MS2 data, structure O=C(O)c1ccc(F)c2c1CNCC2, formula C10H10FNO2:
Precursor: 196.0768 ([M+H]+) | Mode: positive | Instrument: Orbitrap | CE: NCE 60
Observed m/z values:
86.0036; 374
103.0544; 406 C8H7+
109.0450; 596 C7H6F+
115.0545; 780 C9H7+
117.0576; 883 C8H7N+
130.0655; 754 C9H8N+
133.0452; 1000 C9H6F+
135.0482; 338 C8H6FN+
